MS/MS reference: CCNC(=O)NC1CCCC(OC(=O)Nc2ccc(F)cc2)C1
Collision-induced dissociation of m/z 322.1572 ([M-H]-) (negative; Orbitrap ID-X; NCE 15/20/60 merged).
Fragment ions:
         m/z            I   annotation
======================================
     185.129          100   C9H17N2O2-
     114.092           48     C6H12NO-
     112.076           12     C6H10NO-
      57.034            7       C3H5O-
      95.050            5       C6H7O-
      87.056            4     C3H7N2O-
      41.998            3         CNO-
     158.081            2
